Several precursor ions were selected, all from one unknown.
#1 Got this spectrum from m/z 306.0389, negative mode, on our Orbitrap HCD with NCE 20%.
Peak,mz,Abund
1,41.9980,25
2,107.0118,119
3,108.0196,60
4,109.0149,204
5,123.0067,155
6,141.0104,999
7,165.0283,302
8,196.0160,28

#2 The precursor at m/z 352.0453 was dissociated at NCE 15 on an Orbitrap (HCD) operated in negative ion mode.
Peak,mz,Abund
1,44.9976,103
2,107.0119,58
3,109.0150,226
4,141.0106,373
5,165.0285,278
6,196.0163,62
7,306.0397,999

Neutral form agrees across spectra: 307.0462 from 306.0389 as [M-H]-; 307.0471 from 352.0453 as [M+HCOO]-.
formula: C12H10ClN5O3
fragments: from the [M+HCOO]- precursor, 306.0397 C12H9ClN5O3-, 165.0285 C5H3N5O2-, 141.0106 C7H6ClO-, 109.0150 C3HN4O-
smiles: Cc1cc(Cl)ccc1OCc1nc(-c2nonc2N)no1
